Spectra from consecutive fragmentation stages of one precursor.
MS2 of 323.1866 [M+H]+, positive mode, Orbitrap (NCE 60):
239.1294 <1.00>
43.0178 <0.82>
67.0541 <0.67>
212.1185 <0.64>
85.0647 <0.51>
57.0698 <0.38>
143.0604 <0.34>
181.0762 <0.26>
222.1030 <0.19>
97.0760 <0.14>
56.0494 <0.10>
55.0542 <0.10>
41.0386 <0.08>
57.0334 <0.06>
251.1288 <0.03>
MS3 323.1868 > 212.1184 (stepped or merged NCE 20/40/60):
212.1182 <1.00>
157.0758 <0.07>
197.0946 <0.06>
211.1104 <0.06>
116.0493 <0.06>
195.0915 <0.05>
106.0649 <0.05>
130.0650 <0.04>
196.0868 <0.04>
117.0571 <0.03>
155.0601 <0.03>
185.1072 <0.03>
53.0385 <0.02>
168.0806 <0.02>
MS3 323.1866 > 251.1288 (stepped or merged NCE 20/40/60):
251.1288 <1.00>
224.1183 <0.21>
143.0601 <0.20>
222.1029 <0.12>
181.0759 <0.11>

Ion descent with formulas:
C19H23N4O+ -(C6H9NO)-> C13H14N3+
C19H23N4O+ -(C4H8O)-> C15H15N4+
Question: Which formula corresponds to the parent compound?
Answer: C19H22N4O
Question: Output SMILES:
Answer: Cc1nc2c(-c3ccccc3)cnn2c(NCC2CCCO2)c1C
